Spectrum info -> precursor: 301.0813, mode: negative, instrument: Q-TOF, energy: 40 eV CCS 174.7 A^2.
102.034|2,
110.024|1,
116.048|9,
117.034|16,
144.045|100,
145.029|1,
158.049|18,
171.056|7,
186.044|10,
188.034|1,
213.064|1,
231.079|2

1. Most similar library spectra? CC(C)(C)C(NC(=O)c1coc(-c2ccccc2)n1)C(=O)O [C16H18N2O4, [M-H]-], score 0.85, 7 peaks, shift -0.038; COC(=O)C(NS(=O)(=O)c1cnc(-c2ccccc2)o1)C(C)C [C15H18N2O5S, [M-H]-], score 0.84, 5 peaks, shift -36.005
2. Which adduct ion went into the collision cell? [M-H]-
3. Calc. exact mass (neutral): 302.0903
4. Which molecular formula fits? C15H14N2O5
5. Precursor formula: C15H13N2O5-
6. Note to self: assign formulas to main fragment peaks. 186.044 C10H6N2O2-; 158.049 C9H6N2O-; 144.045 C9H6NO-
7. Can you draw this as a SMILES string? c1cccc(-c2nc(C(=O)N3CCOC(C(=O)O)C3)co2)c1
